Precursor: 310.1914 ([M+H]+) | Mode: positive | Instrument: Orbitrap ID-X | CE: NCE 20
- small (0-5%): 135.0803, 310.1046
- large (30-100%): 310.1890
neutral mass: 309.1841
candidate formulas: C19H23N3O (0.0 ppm), C11H25ClFN7 (-0.9 ppm), C11H27N5O3S (+2.1 ppm); 6 CHNOPSFCl formulas within 5 ppm
formula: C19H23N3O
